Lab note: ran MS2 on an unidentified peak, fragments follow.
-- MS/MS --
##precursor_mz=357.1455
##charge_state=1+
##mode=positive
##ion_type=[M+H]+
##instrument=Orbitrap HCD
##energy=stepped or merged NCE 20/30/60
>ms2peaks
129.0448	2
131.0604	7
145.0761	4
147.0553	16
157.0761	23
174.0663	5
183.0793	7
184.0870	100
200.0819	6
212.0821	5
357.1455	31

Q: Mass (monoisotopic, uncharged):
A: 356.1386
Q: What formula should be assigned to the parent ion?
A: C20H17N6O+
Q: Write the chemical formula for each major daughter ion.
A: 212.0821 C12H10N3O+; 200.0819 C11H10N3O+; 184.0870 C11H10N3+; 174.0663 C9H8N3O+; 157.0761 C10H9N2+; 131.0604 C8H7N2+
Q: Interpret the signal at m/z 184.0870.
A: C11H10N3+
Q: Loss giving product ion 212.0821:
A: C8H7N3
Q: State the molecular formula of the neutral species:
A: C20H16N6O
Q: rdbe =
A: 16
Q: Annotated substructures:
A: aniline nitrogen; benzene ring; pyridine
Q: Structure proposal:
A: O=c1ccc(-c2ccncc2)nn1C1CN(c2cnc3ccccc3n2)C1
